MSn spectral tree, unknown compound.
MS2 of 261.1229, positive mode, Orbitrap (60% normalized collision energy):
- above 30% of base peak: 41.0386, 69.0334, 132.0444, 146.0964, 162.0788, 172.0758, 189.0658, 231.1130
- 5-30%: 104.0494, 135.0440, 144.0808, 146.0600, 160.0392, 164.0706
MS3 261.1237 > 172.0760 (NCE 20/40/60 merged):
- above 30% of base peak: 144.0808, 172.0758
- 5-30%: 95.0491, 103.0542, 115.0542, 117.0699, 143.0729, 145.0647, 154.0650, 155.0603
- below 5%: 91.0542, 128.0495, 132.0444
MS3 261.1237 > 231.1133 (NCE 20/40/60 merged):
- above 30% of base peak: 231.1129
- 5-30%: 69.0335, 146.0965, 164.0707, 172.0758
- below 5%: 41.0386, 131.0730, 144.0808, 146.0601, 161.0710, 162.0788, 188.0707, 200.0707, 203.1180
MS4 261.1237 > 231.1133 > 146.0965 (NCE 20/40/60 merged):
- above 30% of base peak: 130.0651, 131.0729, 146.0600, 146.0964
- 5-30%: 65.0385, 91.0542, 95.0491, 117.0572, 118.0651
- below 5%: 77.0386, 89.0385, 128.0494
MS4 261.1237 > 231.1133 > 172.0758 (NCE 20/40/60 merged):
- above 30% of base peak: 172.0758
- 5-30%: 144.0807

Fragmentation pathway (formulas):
C14H17N2O3+ -(C3H7NO2)-> C11H10NO+
C14H17N2O3+ -(CH2O)-> C13H15N2O2+ -(C3H3NO2)-> C10H12N+
C14H17N2O3+ -(CH2O)-> C13H15N2O2+ -(C2H5NO)-> C11H10NO+
Adduct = [M+H]+
Formula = C14H16N2O3
Smiles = CN1Cc2c(NC(=O)C3(C)COC3)cccc2C1=O
